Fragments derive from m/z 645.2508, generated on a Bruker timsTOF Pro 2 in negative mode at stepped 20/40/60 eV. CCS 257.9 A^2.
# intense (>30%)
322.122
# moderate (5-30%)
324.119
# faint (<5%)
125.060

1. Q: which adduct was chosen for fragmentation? [2M-H]-
2. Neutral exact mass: 323.1288
3. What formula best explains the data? C17H22ClNO3
4. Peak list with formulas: 322.122 C17H21ClNO3-, 125.060 C7H9O2-
5. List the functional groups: carboxylic acid; amide; benzene ring; aryl chloride
6. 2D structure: CC(Cc1ccccc1Cl)C(=O)NC1CCC(C(=O)O)CC1
